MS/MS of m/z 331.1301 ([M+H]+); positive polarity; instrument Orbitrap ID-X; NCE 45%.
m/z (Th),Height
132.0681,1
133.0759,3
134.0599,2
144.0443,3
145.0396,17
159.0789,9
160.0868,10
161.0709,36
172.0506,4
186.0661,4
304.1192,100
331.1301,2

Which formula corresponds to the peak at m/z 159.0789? C9H9N3+. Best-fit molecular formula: C18H14N6O. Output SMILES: O=C(Nc1ccc(-n2ccnc2)cc1)c1ccc(-n2cnnc2)cc1.
